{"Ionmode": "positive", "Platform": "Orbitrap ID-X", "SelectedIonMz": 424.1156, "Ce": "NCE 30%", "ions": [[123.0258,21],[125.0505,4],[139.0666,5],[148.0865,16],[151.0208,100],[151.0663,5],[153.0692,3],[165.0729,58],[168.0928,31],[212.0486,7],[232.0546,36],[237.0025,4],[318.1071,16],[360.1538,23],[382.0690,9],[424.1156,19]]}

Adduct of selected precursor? [M+H]+. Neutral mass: 423.1087. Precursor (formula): C19H23FN3O3S2+. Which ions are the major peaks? 232.0546 C8H11FN3O2S+; 165.0729 C10H13S+; 151.0208 C8H7OS+. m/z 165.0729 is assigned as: C10H13S+. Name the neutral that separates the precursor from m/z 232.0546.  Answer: C11H12OS. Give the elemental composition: C19H22FN3O3S2. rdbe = 10. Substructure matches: amide; aniline nitrogen; sulfonamide; thioether; benzene ring; aryl fluoride. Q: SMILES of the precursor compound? CC(C)Sc1ccc(CC(=O)Nc2cc3c(cc2F)N(C)S(=O)(=O)N3C)cc1.
